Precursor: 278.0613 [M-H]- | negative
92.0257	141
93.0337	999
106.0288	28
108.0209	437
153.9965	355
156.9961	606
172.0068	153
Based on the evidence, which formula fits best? C12H13N3O3S
Peak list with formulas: 172.0068 C6H6NO3S-; 156.9961 C6H5O3S-; 153.9965 C6H4NO2S-; 93.0337 C6H5O-
Assigned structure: O=S(=O)(c1ccccc1O)N1CC(c2cc[nH]n2)C1
MS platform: Bruker timsTOF Pro 2
CE: 40 eV
CCS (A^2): 155.3
